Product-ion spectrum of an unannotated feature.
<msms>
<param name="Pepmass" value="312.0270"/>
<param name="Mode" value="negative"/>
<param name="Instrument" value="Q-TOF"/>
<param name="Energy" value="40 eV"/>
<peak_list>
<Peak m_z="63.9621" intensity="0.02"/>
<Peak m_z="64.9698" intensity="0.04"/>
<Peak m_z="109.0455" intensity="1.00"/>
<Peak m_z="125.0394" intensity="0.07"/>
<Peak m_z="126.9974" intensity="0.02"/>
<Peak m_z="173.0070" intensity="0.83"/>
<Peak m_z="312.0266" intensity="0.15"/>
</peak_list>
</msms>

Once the [M-H]- adduct is accounted for, M = 312.0270 + 1.0073 = 313.0343 Da.
formula_candidates=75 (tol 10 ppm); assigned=C14H13ClFNO2S; error=+1.0 ppm; rdbe=8
So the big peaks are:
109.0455 C7H6F-, loss of C7H6ClNO2S
64.9698 HO2S-, loss of C14H11ClFN
So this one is N-[(2-chlorophenyl)methyl]-4-fluoro-3-methylbenzene-1-sulfonamide, C14H13ClFNO2S, with SMILES Cc1cc(S(=O)(=O)NCc2ccccc2Cl)ccc1F.
